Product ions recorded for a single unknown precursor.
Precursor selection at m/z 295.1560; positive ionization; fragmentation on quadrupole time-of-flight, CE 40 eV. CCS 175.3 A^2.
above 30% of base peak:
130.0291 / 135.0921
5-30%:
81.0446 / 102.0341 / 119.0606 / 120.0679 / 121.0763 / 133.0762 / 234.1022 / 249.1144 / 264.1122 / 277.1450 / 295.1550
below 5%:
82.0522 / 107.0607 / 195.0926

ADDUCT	[M+H]+
FORMULA	C17H18N4O
SMILES	CN(CC1CCn2ccnc2C1)C(=O)c1cccc(C#N)c1
